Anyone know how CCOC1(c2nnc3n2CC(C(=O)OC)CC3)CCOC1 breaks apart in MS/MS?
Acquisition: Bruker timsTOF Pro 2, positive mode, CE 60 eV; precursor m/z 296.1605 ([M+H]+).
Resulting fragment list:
picco 78.0340: 34; picco 95.0606: 40; picco 122.0719: 100; picco 134.0717: 19; picco 148.0877: 29; picco 150.0668: 25; picco 162.0671: 20; picco 162.1029: 54
